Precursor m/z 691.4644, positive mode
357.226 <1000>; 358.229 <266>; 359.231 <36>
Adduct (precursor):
[2M+Na]+
Determine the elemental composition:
C18H30N4O2
Instrument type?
Bruker timsTOF Pro 2
Which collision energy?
20/40/60 eV combined
Collision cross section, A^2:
277.9
